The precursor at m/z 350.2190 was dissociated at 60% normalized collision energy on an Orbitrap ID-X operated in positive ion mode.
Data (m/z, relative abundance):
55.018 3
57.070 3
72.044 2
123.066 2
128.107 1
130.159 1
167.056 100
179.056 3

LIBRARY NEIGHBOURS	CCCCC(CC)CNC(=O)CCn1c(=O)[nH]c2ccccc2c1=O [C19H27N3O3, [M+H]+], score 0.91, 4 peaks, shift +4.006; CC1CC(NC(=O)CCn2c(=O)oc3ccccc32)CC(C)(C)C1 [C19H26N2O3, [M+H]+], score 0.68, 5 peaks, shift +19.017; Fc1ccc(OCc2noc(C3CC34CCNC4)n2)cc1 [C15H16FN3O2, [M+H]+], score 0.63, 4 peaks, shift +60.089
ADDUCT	[M+H]+
CANDIDATE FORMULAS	C17H27N5O3 (+1.0 ppm), C14H28FN5O4 (-2.3 ppm), C16H32ClN3O3 (-4.3 ppm), C12H27F4N5O2 (+4.7 ppm); 10 CHNOPSFCl formulas within 5 ppm
FORMULA	C17H27N5O3
FRAGMENTS	167.056 C6H7N4O2+; 55.018 C3H3O+
SMILES	CC(C)CN(CC(C)C)C(=O)CCn1c(=O)c2[nH]cnc2n(C)c1=O
